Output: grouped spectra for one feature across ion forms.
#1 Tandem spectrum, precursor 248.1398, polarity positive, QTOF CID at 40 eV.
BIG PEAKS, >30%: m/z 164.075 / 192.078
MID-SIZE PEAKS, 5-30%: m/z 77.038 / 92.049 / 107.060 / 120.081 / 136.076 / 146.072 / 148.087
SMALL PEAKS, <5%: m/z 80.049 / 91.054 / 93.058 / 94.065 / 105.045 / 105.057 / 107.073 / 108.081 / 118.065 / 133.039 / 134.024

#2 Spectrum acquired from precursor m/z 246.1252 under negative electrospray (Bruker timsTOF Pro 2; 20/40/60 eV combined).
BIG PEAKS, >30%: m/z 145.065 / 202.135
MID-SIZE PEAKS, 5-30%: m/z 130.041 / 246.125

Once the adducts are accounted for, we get 247.1325 from 248.1398 as [M+H]+, 247.1325 from 246.1252 as [M-H]-.
{"formula": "C13H17N3O2", "fragments": "from the [M+H]+ precursor, 192.078 C9H10N3O2+, 148.087 C8H10N3+, 146.072 C8H8N3+", "smiles": "CC(C)(C)n1nc(C)c2c(C(=O)O)cc(C)nc21"}
